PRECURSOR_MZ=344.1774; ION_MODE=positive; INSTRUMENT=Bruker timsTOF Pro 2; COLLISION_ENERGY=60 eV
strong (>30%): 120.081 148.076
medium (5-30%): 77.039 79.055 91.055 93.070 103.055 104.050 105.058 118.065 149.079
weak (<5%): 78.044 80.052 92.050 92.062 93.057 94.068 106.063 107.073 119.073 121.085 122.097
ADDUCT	[M+H]+
NEUTRAL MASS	343.1696
FORMULA	C19H22FN3O2
FRAGMENTS	148.076 C9H10NO+; 120.081 C8H10N+; 105.058 C7H7N+
GROUPS	amide, aniline nitrogen, benzene ring, morpholine, aryl fluoride
SMILES	CN(C)c1ccc(C(=O)Nc2cc(F)cc(N3CCOCC3)c2)cc1
NAME	4-(dimethylamino)-N-[3-fluoro-5-(morpholin-4-yl)phenyl]benzamide
